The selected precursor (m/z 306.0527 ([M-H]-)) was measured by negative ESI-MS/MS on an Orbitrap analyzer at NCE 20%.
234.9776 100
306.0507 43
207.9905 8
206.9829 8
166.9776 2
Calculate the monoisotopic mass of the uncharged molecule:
307.0602
Possible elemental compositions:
C9H15ClN5O3P (-0.4 ppm), C11H12F3N3O2S (-0.8 ppm), C14H14NO5P (-3.2 ppm), C7H19FN3O3PS2 (+3.3 ppm), C9H19Cl2NO6 (+3.4 ppm); 30 CHNOPSFCl formulas within 5 ppm
Molecular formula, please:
C11H12F3N3O2S
Best-matching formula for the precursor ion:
C11H11F3N3O2S-
Translate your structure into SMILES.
O=C(CSc1nc(=O)cc(C(F)(F)F)[nH]1)N1CCCC1
